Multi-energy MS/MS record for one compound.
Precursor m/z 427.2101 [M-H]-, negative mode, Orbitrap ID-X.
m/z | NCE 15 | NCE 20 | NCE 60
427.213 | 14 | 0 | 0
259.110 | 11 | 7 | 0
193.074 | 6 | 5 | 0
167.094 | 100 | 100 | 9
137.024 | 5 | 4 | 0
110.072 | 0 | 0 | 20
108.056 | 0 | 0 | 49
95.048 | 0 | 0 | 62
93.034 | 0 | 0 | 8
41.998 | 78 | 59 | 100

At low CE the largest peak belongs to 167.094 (C7H11N4O-); by high CE, 41.998 (CNO-) is largest.
1. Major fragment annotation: 259.110 C14H15N2O3-; 167.094 C7H11N4O-; 110.072 C5H8N3-; 108.056 C5H6N3-; 95.048 C4H5N3-; 41.998 CNO-
2. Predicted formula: C21H28N6O4
3. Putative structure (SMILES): CNC(=O)Cn1nc(NC(=O)NC(C)c2ccc(OCC(=O)NC3CC3)cc2)cc1C
